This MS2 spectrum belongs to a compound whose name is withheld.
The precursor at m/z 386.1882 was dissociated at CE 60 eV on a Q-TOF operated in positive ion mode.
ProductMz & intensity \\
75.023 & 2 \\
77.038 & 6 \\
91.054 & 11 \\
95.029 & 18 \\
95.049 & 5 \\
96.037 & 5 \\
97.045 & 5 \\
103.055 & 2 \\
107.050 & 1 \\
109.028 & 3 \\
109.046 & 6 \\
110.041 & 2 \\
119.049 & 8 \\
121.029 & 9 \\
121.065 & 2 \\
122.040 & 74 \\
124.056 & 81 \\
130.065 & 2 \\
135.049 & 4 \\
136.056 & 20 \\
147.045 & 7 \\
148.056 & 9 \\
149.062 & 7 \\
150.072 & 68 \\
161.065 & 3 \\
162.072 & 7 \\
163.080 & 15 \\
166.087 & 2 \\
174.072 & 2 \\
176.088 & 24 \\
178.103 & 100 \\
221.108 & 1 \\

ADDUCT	[M+H]+
FORMULA	C21H24FN3O3
SMILES	O=C(NCC1COc2ccccc2O1)NC1CCN(c2ccc(F)cc2)CC1
NAME	1-[(2,3-dihydro-1,4-benzodioxin-2-yl)methyl]-3-[1-(4-fluorophenyl)piperidin-4-yl]urea
